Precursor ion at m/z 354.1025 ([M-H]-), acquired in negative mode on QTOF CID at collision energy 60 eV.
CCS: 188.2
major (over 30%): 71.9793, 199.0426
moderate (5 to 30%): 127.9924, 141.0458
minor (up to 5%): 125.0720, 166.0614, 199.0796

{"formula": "C17H17N5O2S", "smiles": "N#Cc1c(CSc2n[nH]c(=O)n2CC2CCCO2)cn2ccccc12"}
